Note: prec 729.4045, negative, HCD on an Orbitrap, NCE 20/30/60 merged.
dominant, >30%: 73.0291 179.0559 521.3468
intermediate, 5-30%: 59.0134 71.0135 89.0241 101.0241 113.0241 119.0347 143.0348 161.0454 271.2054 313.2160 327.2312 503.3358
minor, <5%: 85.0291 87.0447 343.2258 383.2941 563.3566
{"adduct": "[M+HCOO]-", "formula": "C36H60O12", "class": "Prenol lipids / Terpene glycosides", "groups": "ester; alcohol; glycoside; steroid-type tetracycle", "smiles": "CC(CC(O)C(O)C(C)(C)O)C1CCC2(C)C3CCC4C(C)(C(=O)OC5OC(CO)C(O)C(O)C5O)C(O)CC(O)C45CC35CCC12C"}
